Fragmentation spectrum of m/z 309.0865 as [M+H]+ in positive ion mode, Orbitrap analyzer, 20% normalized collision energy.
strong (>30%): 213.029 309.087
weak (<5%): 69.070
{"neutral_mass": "308.0795", "candidate_formulas": "C15H14F2N2OS (-0.9 ppm), C8H18ClFN2O7 (+1.8 ppm), C9H17Cl2F3N4 (+3.2 ppm), C11H17ClF4O3 (-3.3 ppm), C10H18ClN4O3P (-4.2 ppm); 32 CHNOPSFCl formulas within 5 ppm", "formula": "C15H14F2N2OS", "fragments": "213.029 C9H7F2N2S+; 69.070 C5H9+", "rdbe": "9", "groups": "amide, benzene ring, thiazole, aryl fluoride", "smiles": "O=C(Nc1nc(-c2ccc(F)cc2F)cs1)C1CCCC1"}
